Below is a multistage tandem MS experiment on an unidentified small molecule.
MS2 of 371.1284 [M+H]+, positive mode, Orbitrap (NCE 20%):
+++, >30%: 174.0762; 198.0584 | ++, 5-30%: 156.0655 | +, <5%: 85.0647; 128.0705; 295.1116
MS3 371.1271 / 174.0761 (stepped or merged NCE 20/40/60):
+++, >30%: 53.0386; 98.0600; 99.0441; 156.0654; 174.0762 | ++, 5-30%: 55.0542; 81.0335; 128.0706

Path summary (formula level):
C16H23N2O6S+, minus C9H11NO2S gives C7H12NO4+
Proposed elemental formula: C16H22N2O6S. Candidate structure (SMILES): CC(NC(=O)C1(C(=O)O)CCOCC1)c1cccc(NS(C)(=O)=O)c1.
